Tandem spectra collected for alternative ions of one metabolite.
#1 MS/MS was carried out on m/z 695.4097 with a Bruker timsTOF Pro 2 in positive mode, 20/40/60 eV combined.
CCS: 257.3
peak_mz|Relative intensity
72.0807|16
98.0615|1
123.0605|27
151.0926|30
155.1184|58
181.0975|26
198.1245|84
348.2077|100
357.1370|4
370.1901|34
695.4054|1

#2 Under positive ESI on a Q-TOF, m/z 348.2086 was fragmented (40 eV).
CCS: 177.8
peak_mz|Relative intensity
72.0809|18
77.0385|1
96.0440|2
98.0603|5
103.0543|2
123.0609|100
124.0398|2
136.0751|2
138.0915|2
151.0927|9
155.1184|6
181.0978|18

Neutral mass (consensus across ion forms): 347.2012 from 695.4097 as [2M+H]+; 347.2013 from 348.2086 as [M+H]+
formula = C19H26FN3O2
fragments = from the [2M+H]+ precursor, 348.2077 C19H27FN3O2+; 181.0975 C9H13N2O2+; 155.1184 C8H15N2O+; 123.0605 C8H8F+; 72.0807 C4H10N+
smiles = C1(N2CC(CNC(=O)NC(CC)c3ccc(C)c(F)c3)CC2=O)CC1
